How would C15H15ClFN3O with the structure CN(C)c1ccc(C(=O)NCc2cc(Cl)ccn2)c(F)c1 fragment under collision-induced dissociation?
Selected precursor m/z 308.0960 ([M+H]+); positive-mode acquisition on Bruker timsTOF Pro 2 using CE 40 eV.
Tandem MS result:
S (> 30 %): [166.067]
M (5–30 %): [138.072]
W (≤ 5 %): [97.045 123.049]
CCS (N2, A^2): 170.4
